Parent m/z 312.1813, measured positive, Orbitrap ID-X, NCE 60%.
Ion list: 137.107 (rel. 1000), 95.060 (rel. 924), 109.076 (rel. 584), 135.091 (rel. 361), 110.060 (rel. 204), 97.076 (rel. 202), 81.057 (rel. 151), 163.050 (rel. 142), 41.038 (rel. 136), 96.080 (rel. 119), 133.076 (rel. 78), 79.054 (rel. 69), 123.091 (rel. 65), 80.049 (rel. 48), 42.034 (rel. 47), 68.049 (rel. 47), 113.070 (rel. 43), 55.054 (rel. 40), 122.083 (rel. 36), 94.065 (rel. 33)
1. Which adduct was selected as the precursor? [M+H]+
2. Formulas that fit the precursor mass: C17H21N5O (-1.9 ppm), C9H23ClFN9 (-2.8 ppm), C14H30FNOS2 (-4.1 ppm); 9 CHNOPSFCl formulas within 5 ppm
3. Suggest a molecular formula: C17H21N5O
4. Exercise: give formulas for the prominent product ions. 137.107 C8H13N2+, 135.091 C8H11N2+, 109.076 C6H9N2+, 97.076 C5H9N2+, 95.060 C5H7N2+
5. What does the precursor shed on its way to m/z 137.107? C9H9N3O
6. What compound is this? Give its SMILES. CCCn1nc(C)cc1CN(C)C(=O)c1cn2ccccc2n1
